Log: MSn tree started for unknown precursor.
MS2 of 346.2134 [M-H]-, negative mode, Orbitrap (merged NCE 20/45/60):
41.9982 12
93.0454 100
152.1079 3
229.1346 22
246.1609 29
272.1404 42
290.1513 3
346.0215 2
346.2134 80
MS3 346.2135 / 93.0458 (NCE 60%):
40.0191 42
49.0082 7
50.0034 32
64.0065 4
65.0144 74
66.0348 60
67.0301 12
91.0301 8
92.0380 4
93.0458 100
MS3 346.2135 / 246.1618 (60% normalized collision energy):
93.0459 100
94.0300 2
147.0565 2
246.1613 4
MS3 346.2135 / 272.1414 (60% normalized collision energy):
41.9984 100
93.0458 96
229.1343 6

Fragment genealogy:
C19H28N3O3-, minus C14H23NO3 gives C5H5N2-
C19H28N3O3-, minus C5H8O2 gives C14H20N3O-
C19H28N3O3-, minus C4H10O gives C15H18N3O2-
State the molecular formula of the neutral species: C19H29N3O3. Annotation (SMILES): CC(NC(=O)OC(C)(C)C)C1CCC(C(=O)Nc2ccncc2)CC1.
